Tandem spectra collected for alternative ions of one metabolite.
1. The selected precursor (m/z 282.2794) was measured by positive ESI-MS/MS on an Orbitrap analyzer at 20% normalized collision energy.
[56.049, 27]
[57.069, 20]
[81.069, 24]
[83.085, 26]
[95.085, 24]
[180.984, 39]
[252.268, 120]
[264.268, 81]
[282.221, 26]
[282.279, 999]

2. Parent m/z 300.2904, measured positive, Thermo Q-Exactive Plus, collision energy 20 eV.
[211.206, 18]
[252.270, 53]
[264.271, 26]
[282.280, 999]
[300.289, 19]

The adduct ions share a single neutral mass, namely 299.2827 from 282.2794 as [M+H-H2O]+; 299.2831 from 300.2904 as [M+H]+.
Formula: C18H37NO2
Fragments: from the [M+H]+ precursor, 252.270 C17H34N+
Class: Amines
Np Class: Fatty acids; Sphingolipids
Name: sphingosine
Smiles: CCCCCCCCCCCCCC=CC(O)C(N)CO
